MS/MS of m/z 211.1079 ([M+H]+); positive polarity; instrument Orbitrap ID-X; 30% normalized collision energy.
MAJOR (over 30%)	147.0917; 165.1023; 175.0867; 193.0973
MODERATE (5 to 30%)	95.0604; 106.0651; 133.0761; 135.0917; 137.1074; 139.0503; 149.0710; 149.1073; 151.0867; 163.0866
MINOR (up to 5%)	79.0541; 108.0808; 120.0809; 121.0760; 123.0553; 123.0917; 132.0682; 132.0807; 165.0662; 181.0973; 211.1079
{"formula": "C10H14N2O3", "smiles": "Cn1cc(C(=O)O)c(C2CCOCC2)n1", "name": "1-methyl-3-(oxan-4-yl)-1H-pyrazole-4-carboxylic acid"}
